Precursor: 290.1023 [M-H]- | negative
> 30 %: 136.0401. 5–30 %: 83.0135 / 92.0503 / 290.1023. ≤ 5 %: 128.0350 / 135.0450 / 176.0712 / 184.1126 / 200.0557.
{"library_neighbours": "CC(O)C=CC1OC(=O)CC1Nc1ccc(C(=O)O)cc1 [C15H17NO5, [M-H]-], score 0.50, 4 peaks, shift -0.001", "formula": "C15H17NO5", "fragments": "136.0401 C7H6NO2-, 92.0503 C6H6N-, 83.0135 C4H3O2-", "rdbe": "8", "smiles": "CC=CC(O)C1OC(=O)CC1Nc1ccc(C(=O)O)cc1", "instrument": "Orbitrap ID-X", "collision_energy": "NCE 20"}
